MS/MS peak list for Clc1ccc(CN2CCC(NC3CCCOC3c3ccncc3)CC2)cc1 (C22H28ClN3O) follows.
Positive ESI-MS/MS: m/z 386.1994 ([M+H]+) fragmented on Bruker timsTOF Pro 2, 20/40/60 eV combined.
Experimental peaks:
89.039	2	C7H5+
125.016	100	C7H6Cl+
162.092	3	C10H12NO+
180.058	14	C10H11ClN+
206.073	36	C12H13ClN+
208.089	15	C12H15ClN+
386.200	20	C22H29ClN3O+
Ion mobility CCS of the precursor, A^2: 192.5
